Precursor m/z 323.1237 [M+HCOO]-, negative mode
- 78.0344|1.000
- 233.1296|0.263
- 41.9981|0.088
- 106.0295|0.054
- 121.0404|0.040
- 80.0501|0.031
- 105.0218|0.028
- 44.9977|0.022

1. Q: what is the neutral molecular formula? C14H18N2O4
2. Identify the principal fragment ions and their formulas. 233.1296 C13H17N2O2-, 121.0404 C6H5N2O-, 106.0295 C6H4NO-, 80.0501 C5H6N-, 78.0344 C5H4N-, 41.9981 CNO-
3. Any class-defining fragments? 41.9981 = cyanate
4. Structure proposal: c1ccc(C(=O)NC2CCOC(C)(C)C2)nc1C(=O)O
5. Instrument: Orbitrap ID-X
6. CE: NCE 60%
